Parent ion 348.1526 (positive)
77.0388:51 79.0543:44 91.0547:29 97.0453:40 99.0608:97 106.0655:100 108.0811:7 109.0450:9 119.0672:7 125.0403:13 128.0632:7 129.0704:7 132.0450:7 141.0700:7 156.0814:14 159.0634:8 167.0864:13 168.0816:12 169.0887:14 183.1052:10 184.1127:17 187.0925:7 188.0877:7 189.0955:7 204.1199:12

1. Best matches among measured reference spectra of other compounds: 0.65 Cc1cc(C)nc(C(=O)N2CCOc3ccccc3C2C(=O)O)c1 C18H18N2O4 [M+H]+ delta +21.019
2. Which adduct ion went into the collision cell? [M+H]+
3. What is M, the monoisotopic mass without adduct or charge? 347.1445
4. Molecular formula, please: C18H19F2N3O2
5. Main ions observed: 106.0655 C7H8N+; 99.0608 C6H8F+; 97.0453 C6H6F+; 79.0543 C6H7+; 77.0388 C6H5+
6. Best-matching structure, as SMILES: O=C(Nc1cccc(Cn2cccnc2=O)c1)C1CCCC(F)(F)C1
7. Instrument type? Bruker timsTOF Pro 2
8. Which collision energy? 60 eV
9. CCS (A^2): 188.1
